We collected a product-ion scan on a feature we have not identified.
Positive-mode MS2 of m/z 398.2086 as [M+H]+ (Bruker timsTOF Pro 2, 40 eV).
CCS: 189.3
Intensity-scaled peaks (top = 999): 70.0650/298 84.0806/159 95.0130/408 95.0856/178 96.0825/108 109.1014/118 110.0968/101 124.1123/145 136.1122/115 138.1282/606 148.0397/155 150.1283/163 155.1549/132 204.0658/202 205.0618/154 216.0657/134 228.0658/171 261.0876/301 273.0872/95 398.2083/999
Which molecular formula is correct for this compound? C22H27N3O4
SMILES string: O=C(Nc1cccc(OCC(=O)N2CCCC3CNCCCC32)c1)c1ccco1
